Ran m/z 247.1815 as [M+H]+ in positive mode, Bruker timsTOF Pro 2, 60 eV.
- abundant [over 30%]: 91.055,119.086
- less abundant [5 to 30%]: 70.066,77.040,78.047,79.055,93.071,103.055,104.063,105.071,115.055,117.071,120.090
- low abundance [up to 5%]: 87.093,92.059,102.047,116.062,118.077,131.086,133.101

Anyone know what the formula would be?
C15H22N2O
Tentative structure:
Cc1ccc(CCC(=O)N2CCC(N)C2)c(C)c1
